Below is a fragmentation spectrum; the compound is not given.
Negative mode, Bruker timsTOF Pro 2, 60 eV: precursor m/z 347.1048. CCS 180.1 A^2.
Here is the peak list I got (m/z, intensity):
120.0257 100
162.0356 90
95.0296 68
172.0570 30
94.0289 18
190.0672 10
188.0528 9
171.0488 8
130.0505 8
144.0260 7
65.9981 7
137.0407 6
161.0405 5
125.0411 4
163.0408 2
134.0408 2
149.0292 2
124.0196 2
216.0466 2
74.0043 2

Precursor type [M-H]-; M(neutral) = 347.1048 + 1.0073 = 348.1121 Da.
Taking C17H17FN2O5 from the 99 candidates at 10 ppm (-0.2 ppm error, RDBE 10).
Identify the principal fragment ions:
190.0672 C11H9FNO-, loss of C6H7NO4
188.0528 C11H7FNO-, loss of C6H9NO4
172.0570 C11H7FN-, loss of C6H9NO5
171.0488 C11H6FN-, loss of C6H10NO5
162.0356 C9H5FNO-, loss of C8H11NO4
95.0296 C6H4F-, loss of C11H12N2O5
94.0289 C5H4NO-, loss of C12H12FNO4
Substructures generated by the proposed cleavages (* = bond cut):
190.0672 *CCc1ncc(-c2ccc(F)cc2)o1
188.0528 *CCc1ncc(-c2ccc(F)cc2)o1
162.0356 *c1ncc(-c2ccc(F)cc2)o1
95.0296 *c1ccc(F)cc1
ID: O=C(O)C1COCCN1C(=O)CCc1ncc(-c2ccc(F)cc2)o1  FORMULA: C17H17FN2O5
